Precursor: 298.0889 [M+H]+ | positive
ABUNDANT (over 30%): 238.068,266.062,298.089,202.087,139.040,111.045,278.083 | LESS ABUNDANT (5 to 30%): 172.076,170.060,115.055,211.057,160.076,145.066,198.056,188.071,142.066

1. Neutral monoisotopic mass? 297.0813
2. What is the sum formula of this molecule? C14H13F2NO4
3. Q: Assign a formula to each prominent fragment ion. 278.083 C14H13FNO4+; 266.062 C13H10F2NO3+; 238.068 C12H10F2NO2+; 202.087 C12H12NO2+; 188.071 C11H10NO2+; 172.076 C11H10NO+; 170.060 C11H8NO+; 160.076 C10H10NO+
4. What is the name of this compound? N-[3-(difluoromethoxy)phenyl]-5-(methoxymethyl)furan-2-carboxamide
5. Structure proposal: c1cc(COC)oc1C(=O)Nc1cccc(OC(F)F)c1
6. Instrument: Bruker timsTOF Pro 2
7. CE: stepped 20/40/60 eV
8. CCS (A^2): 167.8
